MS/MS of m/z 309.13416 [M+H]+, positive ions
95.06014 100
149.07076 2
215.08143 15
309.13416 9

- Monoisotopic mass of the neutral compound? 308.1273
- Composition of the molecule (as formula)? C17H16N4O2
- How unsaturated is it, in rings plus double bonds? 12
- SMILES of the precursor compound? O=C(CCCc1nc(=O)c2ccccc2[nH]1)Nc1ccncc1
- Instrument: Orbitrap ID-X
- Which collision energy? NCE 20
